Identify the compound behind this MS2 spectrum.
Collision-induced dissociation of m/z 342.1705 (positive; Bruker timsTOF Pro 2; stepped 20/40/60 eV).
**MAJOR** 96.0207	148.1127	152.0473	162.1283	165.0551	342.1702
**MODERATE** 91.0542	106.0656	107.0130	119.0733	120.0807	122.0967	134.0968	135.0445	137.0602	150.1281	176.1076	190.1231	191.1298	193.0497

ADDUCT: [M+H]+
FORMULA: C20H23NO4
SMILES: CCc1cccc(CC)c1NC(=O)COc1ccc2c(c1)OCCO2
